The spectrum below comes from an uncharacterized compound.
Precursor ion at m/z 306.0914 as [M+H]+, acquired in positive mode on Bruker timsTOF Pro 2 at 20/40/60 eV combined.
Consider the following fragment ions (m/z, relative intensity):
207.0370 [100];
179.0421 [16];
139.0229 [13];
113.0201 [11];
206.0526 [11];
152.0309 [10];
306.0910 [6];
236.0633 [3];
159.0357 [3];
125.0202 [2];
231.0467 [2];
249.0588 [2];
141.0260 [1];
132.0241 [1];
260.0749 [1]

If [M+H]+ is correct, the neutral compound is 306.0914 - 1.0073 = 305.0841 Da.
Formula: C12H9F2N7O, +1.5 ppm, RDBE 11 (one of 52 candidates at 10 ppm).
With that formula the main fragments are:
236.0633 C11H8F2N3O+, loss of CH2N4
207.0370 C10H5F2N2O+, loss of C2H5N5
206.0526 C10H6F2N3+, loss of C2H4N4O
179.0421 C9H5F2N2+, loss of C3H5N5O
113.0201 C6H3F2+, loss of C6H7N7O
Substructure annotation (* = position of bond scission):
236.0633 *CNC(=O)c1ccn(-c2c(F)cccc2F)n1
207.0370 *C(=O)c1ccn(-c2c(F)cccc2F)n1
179.0421 *c1ccn(-c2c(F)cccc2F)n1
113.0201 *c1c(F)cccc1F
Formula C12H9F2N7O - structure n1nn[nH]c1CNC(=O)c1ccn(-c2c(F)cccc2F)n1.
